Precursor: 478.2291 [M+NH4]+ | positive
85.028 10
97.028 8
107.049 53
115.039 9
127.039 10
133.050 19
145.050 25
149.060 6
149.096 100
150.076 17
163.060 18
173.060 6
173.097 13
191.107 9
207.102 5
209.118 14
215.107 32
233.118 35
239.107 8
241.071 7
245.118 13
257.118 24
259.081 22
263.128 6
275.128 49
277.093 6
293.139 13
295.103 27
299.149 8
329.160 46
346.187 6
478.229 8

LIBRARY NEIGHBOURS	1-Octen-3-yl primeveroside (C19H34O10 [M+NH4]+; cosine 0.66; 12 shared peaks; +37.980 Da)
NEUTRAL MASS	460.1945
CANDIDATE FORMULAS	C20H30F2N4O4S (-0.7 ppm), C21H32O11 (+1.8 ppm), C22H34ClFN2O3S (-2.2 ppm), C19H28F3N6O2P (-2.3 ppm); 104 CHNOPSFCl formulas within 5 ppm
FORMULA	C21H32O11
DIAGNOSTIC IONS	107.049 = hydroxybenzyl
CLASS	Fatty acyl glycosides
NP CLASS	Shikimates and Phenylpropanoids / Phenylethanoids (C6-C2) / Phenylethanoids
NAME	6''-Arabinosylrhododendrin
SMILES	CC(CCc1ccc(O)cc1)OC1OC(COC2OC(CO)C(O)C2O)C(O)C(O)C1O
INSTRUMENT	Orbitrap ID-X
COLLISION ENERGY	NCE 15%
